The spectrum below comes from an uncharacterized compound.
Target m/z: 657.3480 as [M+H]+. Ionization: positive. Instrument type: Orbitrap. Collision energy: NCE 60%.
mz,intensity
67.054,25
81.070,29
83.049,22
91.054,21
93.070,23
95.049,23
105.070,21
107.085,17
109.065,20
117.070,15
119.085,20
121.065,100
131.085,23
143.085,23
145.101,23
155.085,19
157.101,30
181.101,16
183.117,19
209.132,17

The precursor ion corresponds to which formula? C33H53O13+. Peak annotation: 157.101 C12H13+, 131.085 C10H11+, 121.065 C8H9O+, 81.070 C6H9+, 67.054 C5H7+. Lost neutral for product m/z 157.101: C21H40O13. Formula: C33H52O13. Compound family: Steroids and steroid derivatives / Steroidal glycosides. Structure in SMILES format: CC(O)(C(=O)C1CC1(CO)COC1OC(CO)C(O)C(O)C1O)C1C(O)CC2C3CC=C4CC(O)CC(O)C4(C)C3C(O)CC21C.
